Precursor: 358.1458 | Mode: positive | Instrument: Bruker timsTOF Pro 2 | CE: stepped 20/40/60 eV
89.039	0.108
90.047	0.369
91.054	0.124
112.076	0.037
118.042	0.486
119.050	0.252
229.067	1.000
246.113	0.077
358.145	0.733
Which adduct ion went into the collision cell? [M+H]+
Formulas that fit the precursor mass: C20H20FNO4 (+2.5 ppm), C17H25Cl2N3O (+3.0 ppm), C16H25ClN3O2P (+3.5 ppm), C11H25FN5O3PS (-4.1 ppm), C18H17F2N5O (-4.5 ppm); 69 CHNOPSFCl formulas within 10 ppm
Molecular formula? C20H20FNO4
Ion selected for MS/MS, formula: C20H21FNO4+
Which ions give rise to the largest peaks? 229.067 C14H10FO2+; 112.076 C6H10NO+; 91.054 C7H7+; 90.047 C7H6+
Identify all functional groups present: carboxylic acid; amide; benzene ring; piperidine; aryl fluoride
Top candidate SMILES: O=C(O)C1CCN(C(=O)c2cccc(COc3cccc(F)c3)c2)CC1
